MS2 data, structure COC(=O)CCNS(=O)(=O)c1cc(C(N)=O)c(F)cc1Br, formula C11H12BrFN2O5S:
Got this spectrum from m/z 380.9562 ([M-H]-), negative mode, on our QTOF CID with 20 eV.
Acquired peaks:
<mz_values>78.9194 251.9139 258.0255 263.9139 294.9195 301.0297 306.9202 337.9506 380.9561</mz_values>
<intensity_values>176 688 60 78 1000 155 177 339 238</intensity_values>
<ion>"Br-" "C6H4BrFNO2S-" "C10H9FNO4S-" "C7H4BrFNO2S-" "C7H5BrFN2O3S-" "C11H10FN2O5S-" "C8H5BrFN2O3S-" "C10H10BrFNO4S-" "C11H11BrFN2O5S-"</ion>
Ion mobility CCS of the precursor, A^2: 169.5
